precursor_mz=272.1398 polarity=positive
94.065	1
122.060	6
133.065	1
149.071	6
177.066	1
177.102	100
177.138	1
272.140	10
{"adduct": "[M+H]+", "neutral_mass": "271.1321", "candidate_formulas": "C7H19ClFN7O (+0.6 ppm), C15H17N3O2 (+1.6 ppm), C12H18FN3O3 (-2.6 ppm), C7H21N5O4S (+4.1 ppm); 10 CHNOPSFCl formulas within 5 ppm", "formula": "C15H17N3O2", "fragments": "177.102 C10H13N2O+, 149.071 C8H9N2O+, 122.060 C7H8NO+", "smiles": "CCN(C(=O)c1oc(C2CC2)nc1C)c1ccncc1", "instrument": "Orbitrap ID-X", "collision_energy": "NCE 20%"}
